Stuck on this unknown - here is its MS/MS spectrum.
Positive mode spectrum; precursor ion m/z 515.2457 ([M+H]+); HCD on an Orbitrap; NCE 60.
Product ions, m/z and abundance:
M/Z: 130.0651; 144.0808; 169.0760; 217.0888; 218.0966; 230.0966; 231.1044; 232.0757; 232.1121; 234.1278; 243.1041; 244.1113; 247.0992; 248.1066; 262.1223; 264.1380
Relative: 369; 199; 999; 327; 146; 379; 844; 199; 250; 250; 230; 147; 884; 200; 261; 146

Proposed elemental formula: C30H31FN4O3
Report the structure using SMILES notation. COc1ccc(C2NC(C(=O)O)Cc3c2[nH]c2ccccc32)cc1CN1CCN(c2ccccc2F)CC1
Title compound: trans-Ned 19
